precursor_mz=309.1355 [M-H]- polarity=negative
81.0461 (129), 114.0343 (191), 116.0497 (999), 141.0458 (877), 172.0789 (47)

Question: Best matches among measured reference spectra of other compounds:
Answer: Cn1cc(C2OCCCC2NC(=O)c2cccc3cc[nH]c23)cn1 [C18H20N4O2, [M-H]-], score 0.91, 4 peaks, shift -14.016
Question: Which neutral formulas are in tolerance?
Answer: C17H18N4O2 (-0.6 ppm), C14H24F2O3S (+4.4 ppm), C15H23N2O3P (-6.0 ppm), C16H23ClN2O2 (-6.5 ppm), C9H19FN6O5 (+8.6 ppm); 31 CHNOPSFCl formulas within 10 ppm
Question: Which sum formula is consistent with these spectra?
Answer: C17H18N4O2
Question: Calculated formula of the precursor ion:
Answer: C17H17N4O2-
Question: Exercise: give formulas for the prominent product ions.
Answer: 141.0458 C9H5N2-; 116.0497 C8H6N-; 114.0343 C8H4N-; 81.0461 C4H5N2-
Question: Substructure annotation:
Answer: amide, benzene ring, indole, imidazole
Question: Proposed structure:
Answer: Cn1ccnc1C1OCCC1NC(=O)c1cccc2cc[nH]c12
Question: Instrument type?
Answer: Bruker timsTOF Pro 2
Question: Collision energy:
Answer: 60 eV
Question: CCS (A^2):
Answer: 175.5
